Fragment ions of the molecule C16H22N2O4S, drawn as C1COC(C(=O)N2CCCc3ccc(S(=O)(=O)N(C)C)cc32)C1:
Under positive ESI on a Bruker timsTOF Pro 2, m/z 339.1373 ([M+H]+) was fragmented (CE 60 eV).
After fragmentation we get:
71.049:53 104.050:23 117.057:46 130.065:23 131.073:18 132.081:100 156.081:25 175.087:18
